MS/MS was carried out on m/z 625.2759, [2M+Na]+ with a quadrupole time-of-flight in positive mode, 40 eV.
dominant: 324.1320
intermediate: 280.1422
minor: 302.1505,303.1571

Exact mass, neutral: 301.1426. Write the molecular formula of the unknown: C16H19N3O3. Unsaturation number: 9. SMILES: C=C(C)CN(CC)C(=O)Cn1c(-c2ccccc2)noc1=O.
